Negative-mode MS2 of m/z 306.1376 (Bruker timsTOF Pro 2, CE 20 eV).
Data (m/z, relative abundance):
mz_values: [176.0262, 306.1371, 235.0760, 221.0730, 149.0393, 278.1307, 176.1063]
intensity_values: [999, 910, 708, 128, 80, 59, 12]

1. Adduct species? [M-H]-
2. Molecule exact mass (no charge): 307.1445
3. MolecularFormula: C14H18FN5O2
4. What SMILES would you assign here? n1(C(C)C)nnnc1-c1ccc(NC(=O)COCC)cc1F
5. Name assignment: 2-ethoxy-N-{3-fluoro-4-[1-(propan-2-yl)-1H-1,2,3,4-tetrazol-5-yl]phenyl}acetamide
